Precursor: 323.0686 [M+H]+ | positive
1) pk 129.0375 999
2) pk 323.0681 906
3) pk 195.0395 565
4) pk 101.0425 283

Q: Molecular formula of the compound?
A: C15H15FN2OS2
Q: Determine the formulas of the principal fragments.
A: 195.0395 C9H8FN2S+; 129.0375 C6H9OS+; 101.0425 C5H9S+
Q: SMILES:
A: O=C(Nc1nc(-c2ccc(F)cc2)cs1)C1CCSCC1
Q: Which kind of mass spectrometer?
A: Bruker timsTOF Pro 2
Q: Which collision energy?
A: 20 eV
Q: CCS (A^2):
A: 176.6
